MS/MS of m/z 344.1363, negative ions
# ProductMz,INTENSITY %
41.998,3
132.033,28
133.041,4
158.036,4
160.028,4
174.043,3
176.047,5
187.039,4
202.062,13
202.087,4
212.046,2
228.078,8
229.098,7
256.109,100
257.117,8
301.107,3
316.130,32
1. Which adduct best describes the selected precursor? [M-H]-
2. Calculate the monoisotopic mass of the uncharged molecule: 345.1437
3. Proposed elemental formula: C16H19N5O4
4. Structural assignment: COc1ccc(C(=O)NC2CCC(C(=O)O)CC2)cc1-n1cnnn1
5. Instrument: Orbitrap ID-X, MSn scans merged into one pseudo-MS2
6. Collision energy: NCE 20/30/40/60 merged
